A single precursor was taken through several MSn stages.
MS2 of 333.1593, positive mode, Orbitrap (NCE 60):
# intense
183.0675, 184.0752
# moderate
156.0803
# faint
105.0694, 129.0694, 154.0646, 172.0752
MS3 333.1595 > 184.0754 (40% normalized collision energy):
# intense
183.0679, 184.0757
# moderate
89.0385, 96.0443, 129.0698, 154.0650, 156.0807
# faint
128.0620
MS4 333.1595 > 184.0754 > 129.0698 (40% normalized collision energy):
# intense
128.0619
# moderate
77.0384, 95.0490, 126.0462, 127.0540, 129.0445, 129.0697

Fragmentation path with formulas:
C21H21N2O2+ -(C9H11NO)-> C12H10NO+ -(C2HNO)-> C10H9+
Adduct	[M+H]+
Formula	C21H20N2O2
Smiles	Cc1cccc(CC(=O)NCc2cccc(Oc3ccccn3)c2)c1
